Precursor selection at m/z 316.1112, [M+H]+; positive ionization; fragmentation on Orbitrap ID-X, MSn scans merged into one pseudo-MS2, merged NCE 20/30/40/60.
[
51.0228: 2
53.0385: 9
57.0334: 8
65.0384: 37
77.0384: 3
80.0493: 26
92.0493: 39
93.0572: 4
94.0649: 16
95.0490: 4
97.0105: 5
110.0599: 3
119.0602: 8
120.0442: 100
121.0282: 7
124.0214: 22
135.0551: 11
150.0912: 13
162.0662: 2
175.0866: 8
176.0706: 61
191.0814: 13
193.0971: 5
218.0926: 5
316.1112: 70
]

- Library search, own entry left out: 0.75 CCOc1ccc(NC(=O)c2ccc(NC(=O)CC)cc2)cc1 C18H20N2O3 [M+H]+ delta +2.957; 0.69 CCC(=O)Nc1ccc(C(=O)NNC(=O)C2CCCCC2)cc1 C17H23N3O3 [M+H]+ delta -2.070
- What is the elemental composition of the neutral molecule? C16H17N3O2S
- Parent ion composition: C16H18N3O2S+
- Resolved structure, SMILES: CCC(=O)Nc1ccc(C(=O)NN=Cc2sccc2C)cc1
